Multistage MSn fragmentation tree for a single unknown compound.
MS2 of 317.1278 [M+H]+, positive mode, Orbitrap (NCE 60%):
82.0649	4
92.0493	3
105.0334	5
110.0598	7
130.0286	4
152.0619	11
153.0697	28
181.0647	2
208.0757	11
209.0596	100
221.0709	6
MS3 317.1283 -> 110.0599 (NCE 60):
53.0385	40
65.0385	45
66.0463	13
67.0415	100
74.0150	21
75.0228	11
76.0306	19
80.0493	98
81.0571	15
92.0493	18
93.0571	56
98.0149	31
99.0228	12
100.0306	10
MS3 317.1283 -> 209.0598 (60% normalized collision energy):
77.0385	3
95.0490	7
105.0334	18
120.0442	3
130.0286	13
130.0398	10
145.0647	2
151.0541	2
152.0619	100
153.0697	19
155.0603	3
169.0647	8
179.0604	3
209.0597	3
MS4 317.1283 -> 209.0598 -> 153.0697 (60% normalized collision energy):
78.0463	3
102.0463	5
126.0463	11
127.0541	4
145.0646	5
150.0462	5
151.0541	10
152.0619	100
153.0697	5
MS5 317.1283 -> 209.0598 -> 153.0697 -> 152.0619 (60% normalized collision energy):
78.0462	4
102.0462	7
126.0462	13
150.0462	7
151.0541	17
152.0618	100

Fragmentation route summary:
C20H17N2O2+ -(C6H8N2)-> C14H9O2+ -(C2O2)-> C12H9+ -(H)-> C12H8+
1. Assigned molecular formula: C20H16N2O2
2. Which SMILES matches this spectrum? O=C(NCc1cccnc1)c1ccccc1C(=O)c1ccccc1
